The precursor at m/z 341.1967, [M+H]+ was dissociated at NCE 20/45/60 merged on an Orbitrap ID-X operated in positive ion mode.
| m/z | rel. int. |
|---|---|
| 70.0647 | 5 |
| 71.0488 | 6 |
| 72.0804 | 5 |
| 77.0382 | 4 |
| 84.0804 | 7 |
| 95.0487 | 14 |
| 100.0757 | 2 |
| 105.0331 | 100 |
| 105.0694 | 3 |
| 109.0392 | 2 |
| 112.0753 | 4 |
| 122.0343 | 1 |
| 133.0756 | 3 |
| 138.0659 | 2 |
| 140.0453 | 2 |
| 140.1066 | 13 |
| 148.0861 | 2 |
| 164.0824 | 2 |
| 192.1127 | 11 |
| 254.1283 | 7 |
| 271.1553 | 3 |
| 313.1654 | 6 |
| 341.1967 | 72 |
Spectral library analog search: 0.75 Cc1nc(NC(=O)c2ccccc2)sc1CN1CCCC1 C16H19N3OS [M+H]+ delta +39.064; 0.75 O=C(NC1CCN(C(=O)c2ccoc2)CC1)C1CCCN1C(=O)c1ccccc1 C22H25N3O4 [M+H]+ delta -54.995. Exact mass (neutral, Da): 340.1899. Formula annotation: C19H24N4O2. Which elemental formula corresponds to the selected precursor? C19H25N4O2+. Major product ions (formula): 192.1127 C10H14N3O+, 140.1066 C8H14NO+, 105.0331 C7H5O+, 95.0487 C6H7O+, 84.0804 C5H10N+. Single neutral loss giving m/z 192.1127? C9H11NO. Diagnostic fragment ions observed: 105.0331 = benzoyl, 84.0804 = tetrahydropyridinium (piperidine type), 77.0382 = phenyl. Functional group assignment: amide, tertiary amine, benzene ring, piperidine, pyrazole. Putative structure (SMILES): O=C(Nc1cn[nH]c1C1CCCN(C2CCOC2)C1)c1ccccc1.
